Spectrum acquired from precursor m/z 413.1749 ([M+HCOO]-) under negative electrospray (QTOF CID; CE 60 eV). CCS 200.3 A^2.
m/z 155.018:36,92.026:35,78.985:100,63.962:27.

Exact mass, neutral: 368.1770
Proposed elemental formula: C18H28N2O4S
What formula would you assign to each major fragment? 155.018 C7H7O2S-, 78.985 CH3O2S-, 63.962 O2S-
Which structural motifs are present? amide; sulfone; tertiary amine; benzene ring; morpholine
Best-matching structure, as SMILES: O=C(NCC(C)(C)N1CC(C)OC(C)C1)c1cccc(S(C)(=O)=O)c1
Annotated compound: N-[2-(2,6-dimethylmorpholin-4-yl)-2-methylpropyl]-3-methanesulfonylbenzamide
